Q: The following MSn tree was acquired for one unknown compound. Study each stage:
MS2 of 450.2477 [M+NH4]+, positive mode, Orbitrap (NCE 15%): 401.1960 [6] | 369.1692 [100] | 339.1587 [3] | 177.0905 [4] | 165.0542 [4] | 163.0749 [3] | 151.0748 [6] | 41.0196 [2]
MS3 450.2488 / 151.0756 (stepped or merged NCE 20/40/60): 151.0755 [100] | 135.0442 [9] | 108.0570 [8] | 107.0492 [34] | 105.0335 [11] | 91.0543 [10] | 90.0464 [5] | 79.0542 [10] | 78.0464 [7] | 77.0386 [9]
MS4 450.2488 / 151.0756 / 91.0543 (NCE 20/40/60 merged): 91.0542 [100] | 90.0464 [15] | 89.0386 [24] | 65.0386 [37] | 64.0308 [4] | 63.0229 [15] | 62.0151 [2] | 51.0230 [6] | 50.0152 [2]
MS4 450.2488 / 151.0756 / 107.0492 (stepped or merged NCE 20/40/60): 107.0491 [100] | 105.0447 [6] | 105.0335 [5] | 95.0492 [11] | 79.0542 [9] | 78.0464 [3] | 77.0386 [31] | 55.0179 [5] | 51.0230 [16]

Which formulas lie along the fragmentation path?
C24H36NO7+, minus C15H25NO5 gives C9H11O2+, minus C2H4O2 gives C7H7+
C24H36NO7+, minus C15H25NO5 gives C9H11O2+, minus C2H4O gives C7H7O+
Proposed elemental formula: C24H32O7
From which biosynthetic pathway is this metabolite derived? Shikimates and Phenylpropanoids; Lignans
Name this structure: Niranthin
Propose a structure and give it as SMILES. COCC(Cc1ccc(OC)c(OC)c1)C(COC)Cc1cc(OC)c2c(c1)OCO2
Organism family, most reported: Phyllanthaceae
